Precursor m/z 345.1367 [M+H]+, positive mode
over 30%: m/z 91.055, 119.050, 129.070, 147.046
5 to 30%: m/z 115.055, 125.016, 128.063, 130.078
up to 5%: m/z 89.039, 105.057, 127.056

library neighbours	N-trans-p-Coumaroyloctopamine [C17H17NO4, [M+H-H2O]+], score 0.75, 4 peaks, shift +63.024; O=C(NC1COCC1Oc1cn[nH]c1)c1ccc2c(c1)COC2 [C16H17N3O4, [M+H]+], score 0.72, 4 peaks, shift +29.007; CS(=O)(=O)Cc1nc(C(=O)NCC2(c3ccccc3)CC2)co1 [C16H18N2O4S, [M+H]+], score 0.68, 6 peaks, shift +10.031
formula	C19H21ClN2O2
precursor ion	C19H22ClN2O2+
fragments	147.046 C9H7O2+, 119.050 C8H7O+, 91.055 C7H7+
smiles	N1(C(=O)c2cccc(C(N)CO)c2)CCCC1c1ccc(Cl)cc1
instrument	Bruker timsTOF Pro 2
collision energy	60 eV
ccs	179.8
